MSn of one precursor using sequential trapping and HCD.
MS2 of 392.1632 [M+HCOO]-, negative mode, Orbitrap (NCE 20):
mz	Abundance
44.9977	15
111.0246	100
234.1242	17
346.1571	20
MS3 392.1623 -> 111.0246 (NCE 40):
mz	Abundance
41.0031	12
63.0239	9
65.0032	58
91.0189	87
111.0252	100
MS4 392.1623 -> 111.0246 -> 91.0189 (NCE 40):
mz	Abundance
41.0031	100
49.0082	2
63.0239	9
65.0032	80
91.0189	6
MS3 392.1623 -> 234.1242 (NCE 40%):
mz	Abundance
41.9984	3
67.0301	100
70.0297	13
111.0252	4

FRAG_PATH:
C19H23FN3O5- -(C13H19N3O4)-> C6H4FO- -(FH)-> C6H3O-
C19H23FN3O5- -(C7H7FO3)-> C12H16N3O2-
Based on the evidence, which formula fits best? C18H22FN3O3. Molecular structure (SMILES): O=C(CCOc1ccccc1F)NC1CC(Cn2ccnc2)CC1O. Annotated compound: rac-3-(2-fluorophenoxy)-N-[(1R,2R)-2-hydroxy-4-[(1H-imidazol-1-yl)methyl]cyclopentyl]propanamide.
